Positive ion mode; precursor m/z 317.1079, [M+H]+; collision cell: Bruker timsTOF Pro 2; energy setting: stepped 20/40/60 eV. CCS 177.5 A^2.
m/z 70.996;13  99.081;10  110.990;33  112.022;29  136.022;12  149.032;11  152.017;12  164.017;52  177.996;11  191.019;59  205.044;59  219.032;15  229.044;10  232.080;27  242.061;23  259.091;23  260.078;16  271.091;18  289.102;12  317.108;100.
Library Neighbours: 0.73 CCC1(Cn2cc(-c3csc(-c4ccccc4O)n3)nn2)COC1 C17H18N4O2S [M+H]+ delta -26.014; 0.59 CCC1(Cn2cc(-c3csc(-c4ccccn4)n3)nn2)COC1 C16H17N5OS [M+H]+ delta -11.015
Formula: C15H16N4O2S
Fragments: 152.017 C7H6NOS+, 99.081 C6H11O+
Rdbe: 10
Smiles: CCC1(Cn2cc(-c3csc(-c4ccoc4)n3)nn2)COC1
